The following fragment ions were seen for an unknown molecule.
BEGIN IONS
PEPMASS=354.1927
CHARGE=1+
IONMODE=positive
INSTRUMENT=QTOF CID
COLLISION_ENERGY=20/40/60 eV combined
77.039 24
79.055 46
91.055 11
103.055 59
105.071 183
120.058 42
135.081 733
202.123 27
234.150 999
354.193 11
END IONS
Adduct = [M+H]+
Formula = C19H23N5O2
Name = (2S,4R)-4-methoxy-1-[2-(4-methoxyphenyl)ethyl]-2-{[1,2,4]triazolo[4,3-a]pyrazin-3-yl}pyrrolidine
Smiles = n1nc(C2CC(OC)CN2CCc2ccc(OC)cc2)n2ccncc12
